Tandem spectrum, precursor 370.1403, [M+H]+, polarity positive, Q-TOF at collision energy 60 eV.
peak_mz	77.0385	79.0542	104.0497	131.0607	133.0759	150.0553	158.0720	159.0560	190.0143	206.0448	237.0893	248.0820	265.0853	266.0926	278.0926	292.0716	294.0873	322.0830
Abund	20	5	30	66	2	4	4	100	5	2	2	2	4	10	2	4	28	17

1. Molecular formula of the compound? C19H19N3O5
2. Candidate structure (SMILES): COC(=O)c1cc(OC)c(OC)cc1NC(=O)c1cn2ccc(C)cc2n1
